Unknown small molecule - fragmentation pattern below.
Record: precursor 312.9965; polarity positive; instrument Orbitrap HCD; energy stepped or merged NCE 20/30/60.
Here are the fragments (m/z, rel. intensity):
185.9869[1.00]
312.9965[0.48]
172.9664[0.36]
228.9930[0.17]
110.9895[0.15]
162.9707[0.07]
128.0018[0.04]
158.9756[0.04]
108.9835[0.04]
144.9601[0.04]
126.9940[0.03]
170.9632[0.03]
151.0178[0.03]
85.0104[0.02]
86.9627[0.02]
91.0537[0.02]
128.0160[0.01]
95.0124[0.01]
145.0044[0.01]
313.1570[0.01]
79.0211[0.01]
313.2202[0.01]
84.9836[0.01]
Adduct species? [M+H]+. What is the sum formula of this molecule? C13H10Cl2N2OS. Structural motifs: amide; benzene ring; thiophene; aryl chloride. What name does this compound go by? N'-[1-(2,5-dichlorophenyl)ethylidene]-2-thiophenecarbohydrazide. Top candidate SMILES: CC(=NNC(=O)c1cccs1)c1cc(Cl)ccc1Cl.
